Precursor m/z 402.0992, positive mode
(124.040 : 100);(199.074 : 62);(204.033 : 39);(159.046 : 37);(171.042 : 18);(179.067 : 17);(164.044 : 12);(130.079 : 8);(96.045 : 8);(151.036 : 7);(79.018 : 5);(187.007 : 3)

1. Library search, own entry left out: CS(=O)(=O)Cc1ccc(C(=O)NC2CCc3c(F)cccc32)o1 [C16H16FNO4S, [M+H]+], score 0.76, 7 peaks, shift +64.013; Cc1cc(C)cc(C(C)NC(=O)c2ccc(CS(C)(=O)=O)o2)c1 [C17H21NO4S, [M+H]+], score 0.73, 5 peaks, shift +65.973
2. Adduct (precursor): [M+H]+
3. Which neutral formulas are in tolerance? C12H22F2N5O2PS2 (-0.3 ppm), C18H18F3NO4S (+2.6 ppm), C21H17F2NO3S (+5.5 ppm); 181 CHNOPSFCl formulas within 10 ppm
4. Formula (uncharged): C18H18F3NO4S
5. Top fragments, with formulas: 204.033 C7H10NO4S+, 199.074 C11H10F3+, 179.067 C11H9F2+, 171.042 C9H6F3+, 164.044 C10H6F2+
6. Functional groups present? amide; sulfone; benzene ring; furan; trifluoromethyl
7. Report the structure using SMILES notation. CS(=O)(=O)Cc1ccc(C(=O)NC2(c3cccc(C(F)(F)F)c3)CCC2)o1
8. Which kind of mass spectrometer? Bruker timsTOF Pro 2
9. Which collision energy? stepped 20/40/60 eV
10. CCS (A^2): 194.9
